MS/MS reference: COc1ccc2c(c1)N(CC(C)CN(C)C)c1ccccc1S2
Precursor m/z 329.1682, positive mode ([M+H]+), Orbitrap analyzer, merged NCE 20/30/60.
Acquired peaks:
329.1688 | 43 C19H25N2OS+; 284.1112 | 3 C17H18NOS+; 242.0639 | 9 C14H12NOS+; 227.0406 | 4 C13H9NOS+; 210.0917 | 7 C14H12NO+; 199.0452 | 3 C12H9NS+; 100.1118 | 91 C6H14N+; 58.0649 | 100 C3H8N+
